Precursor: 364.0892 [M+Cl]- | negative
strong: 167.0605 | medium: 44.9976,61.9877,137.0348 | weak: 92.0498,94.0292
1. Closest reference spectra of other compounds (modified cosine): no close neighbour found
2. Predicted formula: C17H19N3O2S
3. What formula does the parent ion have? C17H19ClN3O2S-
4. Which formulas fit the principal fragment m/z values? 94.0292 C5H4NO-
5. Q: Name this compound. N-(2-(pyridin-4-yl)ethyl)-6-((tetrahydrothiophen-3-yl)oxy)nicotinamide
6. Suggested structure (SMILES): O=C(NCCc1ccncc1)c1ccc(OC2CCSC2)nc1
7. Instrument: Orbitrap ID-X
8. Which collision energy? NCE 60
